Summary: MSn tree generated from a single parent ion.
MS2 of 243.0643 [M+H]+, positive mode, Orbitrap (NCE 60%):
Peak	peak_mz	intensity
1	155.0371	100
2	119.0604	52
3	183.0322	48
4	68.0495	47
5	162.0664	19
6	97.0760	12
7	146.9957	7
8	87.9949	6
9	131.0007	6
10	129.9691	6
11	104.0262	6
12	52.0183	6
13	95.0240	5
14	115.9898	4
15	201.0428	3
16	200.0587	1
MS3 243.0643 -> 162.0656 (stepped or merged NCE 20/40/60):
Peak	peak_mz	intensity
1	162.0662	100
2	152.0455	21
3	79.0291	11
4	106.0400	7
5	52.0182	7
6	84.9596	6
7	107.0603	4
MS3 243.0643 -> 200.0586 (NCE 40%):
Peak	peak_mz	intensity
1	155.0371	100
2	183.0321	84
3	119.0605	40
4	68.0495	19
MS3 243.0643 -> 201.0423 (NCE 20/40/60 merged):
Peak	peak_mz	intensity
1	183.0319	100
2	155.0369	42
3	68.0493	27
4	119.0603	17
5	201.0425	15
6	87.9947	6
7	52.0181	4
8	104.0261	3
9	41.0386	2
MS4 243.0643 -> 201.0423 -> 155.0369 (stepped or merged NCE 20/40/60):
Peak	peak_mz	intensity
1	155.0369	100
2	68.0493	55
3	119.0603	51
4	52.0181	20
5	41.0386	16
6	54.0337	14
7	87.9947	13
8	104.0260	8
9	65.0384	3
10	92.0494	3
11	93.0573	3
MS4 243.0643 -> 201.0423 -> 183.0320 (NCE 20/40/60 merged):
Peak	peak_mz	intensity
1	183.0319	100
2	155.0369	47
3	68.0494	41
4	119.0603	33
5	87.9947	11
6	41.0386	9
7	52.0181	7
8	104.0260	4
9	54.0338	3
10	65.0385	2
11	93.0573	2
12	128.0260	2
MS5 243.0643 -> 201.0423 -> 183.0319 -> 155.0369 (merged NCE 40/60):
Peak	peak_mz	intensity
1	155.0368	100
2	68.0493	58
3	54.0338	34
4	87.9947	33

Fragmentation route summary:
C9H12ClN4O2+ -(CH4ClNO)-> C8H8N3O+
C9H12ClN4O2+ -(CHNO)-> C8H11ClN3O+
C9H12ClN4O2+ -(CH2N2)-> C8H10ClN2O2+ -(CH2O2)-> C7H8ClN2+
C9H12ClN4O2+ -(CH2N2)-> C8H10ClN2O2+ -(H2O)-> C8H8ClN2O+ -(CO)-> C7H8ClN2+
Formula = C9H11ClN4O2
Class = Organoheterocyclic compounds > Diazines > Pyrimidines and pyrimidine derivatives
Smiles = N=C1CCCN1Cc1nc(O)nc(O)c1Cl
Name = Tipiracil
